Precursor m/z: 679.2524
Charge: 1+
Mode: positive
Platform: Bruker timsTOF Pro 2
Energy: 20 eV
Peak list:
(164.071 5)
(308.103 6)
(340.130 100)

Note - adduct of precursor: [2M+H]+
MolecularFormula: C18H17N3O4
Suggested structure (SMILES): C1C(=O)Nc2ccccc2N1C(=O)CNc1cccc(C(=O)OC)c1
